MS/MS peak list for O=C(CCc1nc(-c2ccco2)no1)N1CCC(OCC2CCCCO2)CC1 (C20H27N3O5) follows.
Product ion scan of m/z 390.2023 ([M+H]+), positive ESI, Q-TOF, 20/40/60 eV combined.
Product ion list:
big peaks [above 30% of base peak] at m/z 163.051 [C8H7N2O2+] 166.087 [C9H12NO2+] 282.171 390.203 [C20H28N3O5+].
mid-size peaks [5-30%] at m/z 120.045 [C7H6NO+] 138.092 [C8H12NO+] 191.046 [C9H7N2O3+] 274.120 [C14H16N3O3+].
